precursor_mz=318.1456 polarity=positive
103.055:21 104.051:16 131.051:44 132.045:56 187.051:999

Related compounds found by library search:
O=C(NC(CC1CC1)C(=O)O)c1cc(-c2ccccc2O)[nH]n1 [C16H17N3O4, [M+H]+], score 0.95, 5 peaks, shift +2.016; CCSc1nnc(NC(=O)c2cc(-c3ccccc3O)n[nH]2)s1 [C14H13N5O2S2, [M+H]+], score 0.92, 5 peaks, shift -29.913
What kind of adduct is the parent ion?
[M+H]+
What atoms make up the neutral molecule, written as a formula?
C16H19N3O4
Determine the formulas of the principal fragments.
187.051 C10H7N2O2+
What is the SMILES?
CCC(C)C(NC(=O)c1cc(-c2ccccc2O)[nH]n1)C(=O)O
Instrument:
Bruker timsTOF Pro 2
Collision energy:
40 eV
Collision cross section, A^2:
177.1
